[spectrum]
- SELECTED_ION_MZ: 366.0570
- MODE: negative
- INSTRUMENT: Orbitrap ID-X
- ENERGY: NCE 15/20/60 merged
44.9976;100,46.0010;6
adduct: [M+Cl]-
formula: C17H17NO4S
smiles: Cc1cc(C(=O)NCC(O)(c2ccsc2)c2ccco2)c(C)o1
